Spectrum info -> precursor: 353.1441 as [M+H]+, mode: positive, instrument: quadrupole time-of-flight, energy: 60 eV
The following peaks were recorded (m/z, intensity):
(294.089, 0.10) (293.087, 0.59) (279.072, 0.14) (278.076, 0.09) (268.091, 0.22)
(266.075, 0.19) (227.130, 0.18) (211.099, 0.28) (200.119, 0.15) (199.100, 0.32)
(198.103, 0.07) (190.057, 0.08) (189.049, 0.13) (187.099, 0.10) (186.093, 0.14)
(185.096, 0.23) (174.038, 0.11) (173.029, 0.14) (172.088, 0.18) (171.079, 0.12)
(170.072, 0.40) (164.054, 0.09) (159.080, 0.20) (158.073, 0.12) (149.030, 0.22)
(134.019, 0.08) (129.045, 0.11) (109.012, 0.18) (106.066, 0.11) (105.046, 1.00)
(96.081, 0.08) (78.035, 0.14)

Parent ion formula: C19H21N4OS+. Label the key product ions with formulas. 293.087 C16H13N4S+; 227.130 C13H15N4+; 211.099 C12H11N4+; 172.088 C10H10N3+; 170.072 C10H8N3+; 149.030 C8H7NS+; 109.012 C6H5S+; 105.046 C6H5N2+. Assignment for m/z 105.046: C6H5N2+. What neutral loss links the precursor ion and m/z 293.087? C3H8O. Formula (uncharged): C19H20N4OS. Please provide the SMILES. Cc1cc(N2CC(C)OC(c3ccsc3)C2)nc(-c2ccccn2)n1.
